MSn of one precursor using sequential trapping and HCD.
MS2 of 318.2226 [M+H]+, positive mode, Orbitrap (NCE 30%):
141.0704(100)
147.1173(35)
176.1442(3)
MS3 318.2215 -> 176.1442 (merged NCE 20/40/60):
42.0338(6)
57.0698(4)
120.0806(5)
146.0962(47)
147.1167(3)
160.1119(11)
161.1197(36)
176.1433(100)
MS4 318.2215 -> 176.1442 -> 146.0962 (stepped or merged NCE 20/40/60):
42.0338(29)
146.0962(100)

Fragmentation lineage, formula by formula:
C23H28N+ -(C11H10)-> C12H18N+ -(C2H6)-> C10H12N+
FORMULA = C23H27N
CLASS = Naphthalenes
NAME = butenafine
SMILES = CN(Cc1ccc(C(C)(C)C)cc1)Cc1cccc2ccccc12
